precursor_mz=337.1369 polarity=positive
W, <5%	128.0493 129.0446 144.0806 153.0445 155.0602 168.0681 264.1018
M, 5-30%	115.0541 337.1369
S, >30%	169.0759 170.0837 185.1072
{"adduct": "[M+H]+", "candidate_formulas": "C20H20N2OS (0.0 ppm), C11H24Cl2F2N4O (+0.3 ppm), C8H20F3N6O3P (+2.9 ppm), C17H21FN2O2S (-3.4 ppm); 31 CHNOPSFCl formulas within 5 ppm", "formula": "C20H20N2OS", "groups": "ketone; thioether; benzene ring; indole", "smiles": "CN=C(SCC(=O)c1ccccc1)c1c(C)n(C)c2ccccc12", "instrument": "Orbitrap ID-X, MSn scans merged into one pseudo-MS2", "collision_energy": "merged NCE 20/30/40/60"}
